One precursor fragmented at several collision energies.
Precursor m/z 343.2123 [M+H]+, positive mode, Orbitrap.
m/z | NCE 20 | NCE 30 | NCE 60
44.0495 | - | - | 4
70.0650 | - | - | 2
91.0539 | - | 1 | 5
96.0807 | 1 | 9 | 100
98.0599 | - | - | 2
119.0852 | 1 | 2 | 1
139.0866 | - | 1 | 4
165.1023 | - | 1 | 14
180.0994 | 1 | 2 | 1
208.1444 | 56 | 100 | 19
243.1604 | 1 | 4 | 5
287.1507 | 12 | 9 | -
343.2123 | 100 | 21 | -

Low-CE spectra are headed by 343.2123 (C19H27N4O2+); high-CE spectra are headed by 96.0807 (C6H10N+).
formula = C19H26N4O2
smiles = C(C(=O)NCc1ccccc1)N1CCC(c2nnc(C(C)C)o2)CC1
